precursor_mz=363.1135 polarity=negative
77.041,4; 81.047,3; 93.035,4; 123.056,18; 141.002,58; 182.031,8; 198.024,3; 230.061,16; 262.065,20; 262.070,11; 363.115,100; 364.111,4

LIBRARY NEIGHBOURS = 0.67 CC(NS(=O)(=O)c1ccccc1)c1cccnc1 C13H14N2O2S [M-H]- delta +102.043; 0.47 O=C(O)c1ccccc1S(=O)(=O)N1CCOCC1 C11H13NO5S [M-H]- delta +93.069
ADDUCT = [M-H]-
CANDIDATE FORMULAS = C17H26Cl2O4 (-0.1 ppm), C16H20N4O4S (+0.7 ppm), C14H17FN8OS (-6.1 ppm), C16H17FN4O5 (+6.8 ppm), C12H16N10O2S (+8.1 ppm); 109 CHNOPSFCl formulas within 10 ppm
FORMULA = C16H20N4O4S
SMILES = CNC(=O)c1ccc(S(=O)(=O)N2CCOC(c3cnn(C)c3)C2)cc1
NAME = N-methyl-4-{[2-(1-methyl-1H-pyrazol-4-yl)morpholin-4-yl]sulfonyl}benzamide
INSTRUMENT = Bruker timsTOF Pro 2
COLLISION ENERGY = 20/40/60 eV combined
CCS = 179.3
